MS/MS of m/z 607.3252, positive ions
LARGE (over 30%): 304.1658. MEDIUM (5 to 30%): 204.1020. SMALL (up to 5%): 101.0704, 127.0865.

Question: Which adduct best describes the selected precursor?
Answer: [2M+H]+
Question: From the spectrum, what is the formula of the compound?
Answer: C16H21N3O3
Question: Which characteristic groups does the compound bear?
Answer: lactam, urea, benzene ring
Question: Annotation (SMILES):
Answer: CCC1Oc2cc(C(C)NC(=O)NC3CC3)ccc2NC1=O
Question: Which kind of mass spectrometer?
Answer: Bruker timsTOF Pro 2
Question: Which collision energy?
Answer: 20 eV
Question: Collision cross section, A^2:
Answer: 244.5
